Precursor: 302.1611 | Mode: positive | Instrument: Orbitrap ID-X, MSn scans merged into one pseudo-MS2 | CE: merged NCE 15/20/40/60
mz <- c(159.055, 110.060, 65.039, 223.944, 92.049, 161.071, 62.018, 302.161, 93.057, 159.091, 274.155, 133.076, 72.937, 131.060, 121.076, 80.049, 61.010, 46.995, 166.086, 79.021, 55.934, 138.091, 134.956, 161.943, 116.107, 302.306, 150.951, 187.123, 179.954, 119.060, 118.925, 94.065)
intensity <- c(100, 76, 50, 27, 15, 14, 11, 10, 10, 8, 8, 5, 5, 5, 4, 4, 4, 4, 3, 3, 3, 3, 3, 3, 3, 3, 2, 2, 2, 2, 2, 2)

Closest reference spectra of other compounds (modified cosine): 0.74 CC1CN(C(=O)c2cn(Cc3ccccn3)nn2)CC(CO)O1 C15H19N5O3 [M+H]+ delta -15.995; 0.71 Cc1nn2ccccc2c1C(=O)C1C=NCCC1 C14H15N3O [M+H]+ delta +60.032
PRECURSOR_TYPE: [M+H]+
Neutral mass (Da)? 301.1539
Neutral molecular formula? C15H19N5O2
Please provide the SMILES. c1(Cn2cc(C(=O)N3CCOCCC3C)nn2)ccccn1
